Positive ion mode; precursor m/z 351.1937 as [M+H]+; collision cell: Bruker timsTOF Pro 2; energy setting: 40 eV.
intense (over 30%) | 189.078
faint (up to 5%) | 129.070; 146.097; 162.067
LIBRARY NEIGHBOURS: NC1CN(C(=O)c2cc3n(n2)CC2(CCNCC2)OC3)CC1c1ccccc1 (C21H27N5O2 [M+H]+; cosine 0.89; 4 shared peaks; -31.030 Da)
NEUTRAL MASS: 350.1855
CANDIDATE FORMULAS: C17H27N4O2P (-2.1 ppm), C19H22N6O (+2.6 ppm), C15H30N2O5S (-3.2 ppm), C17H32Cl2N2O (-7.8 ppm); 40 CHNOPSFCl formulas within 10 ppm
FORMULA: C19H22N6O
PRECURSOR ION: C19H23N6O+
FRAGMENTS: 189.078 C9H9N4O+; 146.097 C10H12N+
GROUPS: amide, secondary amine, benzene ring, pyrazole
SMILES: c1(C)nn(C)c(-n2cccn2)c1C(=O)NCC1NCCc2ccccc21
NAME: 2',5'-dimethyl-N-[(1,2,3,4-tetrahydroisoquinolin-1-yl)methyl]-2'H-[1,3'-bipyrazole]-4'-carboxamide
